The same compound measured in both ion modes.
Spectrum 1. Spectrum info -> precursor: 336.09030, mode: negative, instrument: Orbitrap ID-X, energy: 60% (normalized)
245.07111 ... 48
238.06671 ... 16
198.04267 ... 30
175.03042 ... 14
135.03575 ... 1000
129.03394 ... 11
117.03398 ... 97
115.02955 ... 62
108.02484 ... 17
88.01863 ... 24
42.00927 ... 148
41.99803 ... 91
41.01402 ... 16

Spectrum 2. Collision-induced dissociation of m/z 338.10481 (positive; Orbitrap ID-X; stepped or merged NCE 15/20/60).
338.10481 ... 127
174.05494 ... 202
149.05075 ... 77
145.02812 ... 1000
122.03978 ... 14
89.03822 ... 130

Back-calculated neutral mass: 337.0976 from 336.09030 as [M-H]-, 337.0975 from 338.10481 as [M+H]+.
Formula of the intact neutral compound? C17H12FN5O2. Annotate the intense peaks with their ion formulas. from the [M+H]+ precursor, 174.05494 C10H8NO2+; 145.02812 C9H5O2+; 89.03822 C7H5+. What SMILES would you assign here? c1(F)ccc(-n2nnnc2CNC(=O)c2cc3ccccc3o2)cc1.
